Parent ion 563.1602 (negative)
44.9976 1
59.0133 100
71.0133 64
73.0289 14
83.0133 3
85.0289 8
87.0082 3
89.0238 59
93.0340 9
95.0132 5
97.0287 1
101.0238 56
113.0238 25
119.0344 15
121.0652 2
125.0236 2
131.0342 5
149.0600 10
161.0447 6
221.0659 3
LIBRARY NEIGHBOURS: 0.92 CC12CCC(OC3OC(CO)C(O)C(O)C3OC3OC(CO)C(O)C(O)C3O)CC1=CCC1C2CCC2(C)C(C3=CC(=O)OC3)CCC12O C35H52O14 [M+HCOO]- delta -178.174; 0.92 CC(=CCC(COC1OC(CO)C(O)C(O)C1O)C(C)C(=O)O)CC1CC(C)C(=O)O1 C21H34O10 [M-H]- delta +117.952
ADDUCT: [M+HCOO]-
FORMULA: C22H30O14
PRECURSOR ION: C23H31O16-
FRAGMENTS: 113.0238 C5H5O3-; 101.0238 C4H5O3-; 89.0238 C3H5O3-; 71.0133 C3H3O2-; 59.0133 C2H3O2-
DIAGNOSTIC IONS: 113.0238 = hexuronic-acid or hexose ring fragment, 59.0133 = acetate or sugar cross-ring ion
NP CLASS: Terpenoids; Monoterpenoids; Secoiridoid monoterpenoids
SMILES: C=CC1C2=CCOC(=O)C2=COC1OC1OC(COC2OC(CO)C(O)C(O)C2O)C(O)C(O)C1O
NAME: 6'-O-beta-D-Glucosylgentiopicroside
MAIN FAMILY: Gentianaceae
INSTRUMENT: Orbitrap ID-X
COLLISION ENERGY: 60% (normalized)
